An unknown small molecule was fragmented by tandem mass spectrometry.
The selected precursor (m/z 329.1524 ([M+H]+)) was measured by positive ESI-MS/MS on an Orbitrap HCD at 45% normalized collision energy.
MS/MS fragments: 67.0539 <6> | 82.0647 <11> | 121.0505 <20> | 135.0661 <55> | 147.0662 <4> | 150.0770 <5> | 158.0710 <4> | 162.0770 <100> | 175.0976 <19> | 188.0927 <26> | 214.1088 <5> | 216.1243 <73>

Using [M+H]+, the arithmetic 329.1524 - 1.0073 gives 328.1451 Da for M.
Of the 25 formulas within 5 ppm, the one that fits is C16H17FN6O (+1.0 ppm, RDBE 11).
Annotated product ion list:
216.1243 C11H14N5+, loss of C5H4FNO
188.0927 C9H10N5+, loss of C7H8FNO
175.0976 C9H11N4+, loss of C7H7FN2O
162.0770 C7H8N5+, loss of C9H10FNO
135.0661 C6H7N4+, loss of C10H11FN2O
121.0505 C5H5N4+, loss of C11H13FN2O
82.0647 C5H8N+, loss of C11H10FN5O
This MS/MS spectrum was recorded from n12ccnc(N3CCC(COc4ccc(F)cn4)C3)c1nnc2C, which has the formula C16H17FN6O.
